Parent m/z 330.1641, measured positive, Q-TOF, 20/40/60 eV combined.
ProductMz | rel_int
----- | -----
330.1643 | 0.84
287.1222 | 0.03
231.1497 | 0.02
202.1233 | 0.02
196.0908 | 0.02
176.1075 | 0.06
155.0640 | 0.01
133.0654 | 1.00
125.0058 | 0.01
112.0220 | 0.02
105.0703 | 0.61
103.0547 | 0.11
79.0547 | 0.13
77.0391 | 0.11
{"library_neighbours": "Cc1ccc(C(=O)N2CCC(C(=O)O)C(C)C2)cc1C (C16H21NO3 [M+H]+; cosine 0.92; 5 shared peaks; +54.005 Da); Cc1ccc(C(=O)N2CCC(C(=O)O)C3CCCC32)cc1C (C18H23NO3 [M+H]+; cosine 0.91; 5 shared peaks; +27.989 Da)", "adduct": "[M+H]+", "neutral_mass": "329.1562", "formula": "C18H23N3OS", "diagnostic_ions": "77.0391 = phenyl", "smiles": "Cc1cc(C)cc(C(=O)N2CCN(CCc3cscn3)CC2)c1"}
